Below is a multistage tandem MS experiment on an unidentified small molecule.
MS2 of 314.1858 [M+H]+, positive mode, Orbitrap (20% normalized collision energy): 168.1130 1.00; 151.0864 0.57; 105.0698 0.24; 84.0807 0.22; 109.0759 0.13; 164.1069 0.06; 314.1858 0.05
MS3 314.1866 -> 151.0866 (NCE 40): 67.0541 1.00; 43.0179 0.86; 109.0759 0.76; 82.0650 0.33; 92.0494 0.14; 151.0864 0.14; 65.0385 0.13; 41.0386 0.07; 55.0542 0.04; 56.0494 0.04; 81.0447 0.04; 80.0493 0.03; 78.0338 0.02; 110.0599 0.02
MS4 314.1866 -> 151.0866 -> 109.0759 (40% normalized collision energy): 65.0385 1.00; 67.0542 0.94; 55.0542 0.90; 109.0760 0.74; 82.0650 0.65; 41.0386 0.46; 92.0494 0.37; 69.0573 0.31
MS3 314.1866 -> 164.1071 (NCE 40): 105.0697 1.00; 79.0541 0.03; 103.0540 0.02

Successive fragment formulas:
C18H24N3O2+ -(C10H13NO)-> C8H11N2O+ -(C2H2O)-> C6H9N2+
C18H24N3O2+ -(C8H10N2O)-> C10H14NO+
Formula	C18H23N3O2
Smiles	C(C)(CC(=O)NC1(c2noc(C)n2)CCCC1)c1ccccc1
